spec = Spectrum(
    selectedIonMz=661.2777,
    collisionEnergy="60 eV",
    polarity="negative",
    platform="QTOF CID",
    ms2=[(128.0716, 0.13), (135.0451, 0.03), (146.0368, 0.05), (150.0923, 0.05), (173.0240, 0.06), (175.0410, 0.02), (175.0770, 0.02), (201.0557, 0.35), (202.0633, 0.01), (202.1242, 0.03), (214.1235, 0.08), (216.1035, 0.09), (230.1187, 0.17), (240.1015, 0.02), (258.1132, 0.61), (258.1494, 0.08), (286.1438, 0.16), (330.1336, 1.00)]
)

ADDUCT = [2M-H]-
FORMULA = C18H21NO5
SMILES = O=C(O)C1CCCCN1C(=O)C1CC1c1ccc2c(c1)OCCO2
